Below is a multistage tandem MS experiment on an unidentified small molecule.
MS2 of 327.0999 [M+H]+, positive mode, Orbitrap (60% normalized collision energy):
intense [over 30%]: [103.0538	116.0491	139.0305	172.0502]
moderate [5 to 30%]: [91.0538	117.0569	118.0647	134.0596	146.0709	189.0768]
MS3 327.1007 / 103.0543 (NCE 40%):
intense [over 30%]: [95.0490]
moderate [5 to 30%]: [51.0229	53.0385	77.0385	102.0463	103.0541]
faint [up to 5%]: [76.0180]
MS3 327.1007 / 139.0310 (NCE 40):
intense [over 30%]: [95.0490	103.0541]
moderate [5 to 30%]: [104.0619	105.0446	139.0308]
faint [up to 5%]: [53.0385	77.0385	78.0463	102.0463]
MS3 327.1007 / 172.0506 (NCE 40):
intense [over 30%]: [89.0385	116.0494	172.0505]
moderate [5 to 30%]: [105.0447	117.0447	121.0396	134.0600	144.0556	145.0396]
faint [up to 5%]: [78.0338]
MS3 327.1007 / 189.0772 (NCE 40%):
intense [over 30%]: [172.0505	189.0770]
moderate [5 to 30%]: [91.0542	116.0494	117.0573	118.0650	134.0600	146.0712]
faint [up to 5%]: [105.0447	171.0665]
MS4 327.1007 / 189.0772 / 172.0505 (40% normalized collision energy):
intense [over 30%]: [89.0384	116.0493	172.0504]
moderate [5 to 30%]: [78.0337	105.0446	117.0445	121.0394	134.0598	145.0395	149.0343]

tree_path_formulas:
C17H16ClN4O+, minus C9H9ClN4O gives C8H7+
C17H16ClN4O+, minus C9H8N4O gives C8H8Cl+
C17H16ClN4O+, minus C8H10ClN gives C9H6N3O+
C17H16ClN4O+, minus C8H7Cl gives C9H9N4O+, minus H3N gives C9H6N3O+
Formula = C17H15ClN4O
Smiles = CC(NC(=O)c1cn[nH]c1-c1cccnc1)c1ccc(Cl)cc1
